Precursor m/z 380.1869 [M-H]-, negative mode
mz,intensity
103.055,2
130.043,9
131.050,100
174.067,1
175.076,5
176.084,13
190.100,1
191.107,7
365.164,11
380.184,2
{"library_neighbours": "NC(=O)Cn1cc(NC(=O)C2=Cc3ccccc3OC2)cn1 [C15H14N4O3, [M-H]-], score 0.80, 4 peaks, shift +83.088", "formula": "C23H27NO4", "precursor_ion": "C23H26NO4-", "fragments": "365.164 C22H23NO4-, 191.107 C12H15O2-, 176.084 C11H12O2-, 175.076 C11H11O2-, 131.050 C9H7O-, 130.043 C9H6O-", "smiles": "c12c(O)cccc1C(NC(=O)C1(c3ccc(OC)c(OC)c3)CCCC1)CC2", "instrument": "Bruker timsTOF Pro 2", "collision_energy": "40 eV", "ccs": "190.9"}
